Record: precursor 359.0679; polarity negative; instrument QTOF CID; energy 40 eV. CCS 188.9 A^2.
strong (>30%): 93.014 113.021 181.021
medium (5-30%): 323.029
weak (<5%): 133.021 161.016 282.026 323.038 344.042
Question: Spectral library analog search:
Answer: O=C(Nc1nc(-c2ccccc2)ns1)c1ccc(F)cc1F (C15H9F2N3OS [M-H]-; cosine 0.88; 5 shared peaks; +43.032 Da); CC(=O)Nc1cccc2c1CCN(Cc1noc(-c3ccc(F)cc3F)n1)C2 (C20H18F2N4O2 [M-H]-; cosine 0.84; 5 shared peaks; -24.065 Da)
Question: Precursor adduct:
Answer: [M-H]-
Question: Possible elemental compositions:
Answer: C18H14F2N2O2S (+2.1 ppm), C9H15ClF2N6O5 (-2.4 ppm), C15H21ClN2O2S2 (+5.2 ppm), C16H8N8O3 (+9.0 ppm); 140 CHNOPSFCl formulas within 10 ppm
Question: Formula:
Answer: C18H14F2N2O2S
Question: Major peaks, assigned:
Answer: 323.029 C17H8FN2O2S-, 113.021 C6H3F2-, 93.014 C6H2F-
Question: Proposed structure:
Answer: COc1ccc(-c2nc(NC(=O)c3ccc(F)cc3F)sc2C)cc1
Question: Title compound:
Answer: 2,4-difluoro-N-[4-(4-methoxyphenyl)-5-methyl-1,3-thiazol-2-yl]benzamide
